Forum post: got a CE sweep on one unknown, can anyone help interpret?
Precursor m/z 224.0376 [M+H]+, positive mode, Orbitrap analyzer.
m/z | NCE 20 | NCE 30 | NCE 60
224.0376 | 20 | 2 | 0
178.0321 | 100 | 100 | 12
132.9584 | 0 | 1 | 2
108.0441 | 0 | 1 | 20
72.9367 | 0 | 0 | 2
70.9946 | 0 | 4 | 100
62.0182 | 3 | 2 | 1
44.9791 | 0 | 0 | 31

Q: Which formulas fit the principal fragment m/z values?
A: 178.0321 C9H8NOS+
Q: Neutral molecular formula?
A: C10H9NO3S
Q: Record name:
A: [2-(5-methyl-2-furyl)-1,3-thiazol-4-yl]acetic acid
Q: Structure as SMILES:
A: Cc1ccc(-c2nc(CC(=O)O)cs2)o1
